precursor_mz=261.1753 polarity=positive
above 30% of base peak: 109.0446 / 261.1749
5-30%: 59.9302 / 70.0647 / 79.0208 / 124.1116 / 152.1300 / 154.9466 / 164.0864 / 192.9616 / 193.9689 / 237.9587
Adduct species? [M+H-H2O]+. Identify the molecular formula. C16H23FN2O. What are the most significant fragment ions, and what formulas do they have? 164.0864 C10H11FN+, 152.1300 C9H16N2+, 124.1116 C8H14N+, 109.0446 C7H6F+, 70.0647 C4H8N+. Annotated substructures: alcohol; tertiary amine; benzene ring; piperazine; aryl fluoride. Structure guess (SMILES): OC(CN1CCN(Cc2ccccc2F)CC1)C1CC1. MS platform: Orbitrap ID-X, MSn scans merged into one pseudo-MS2. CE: NCE 20/30/40/60 merged.
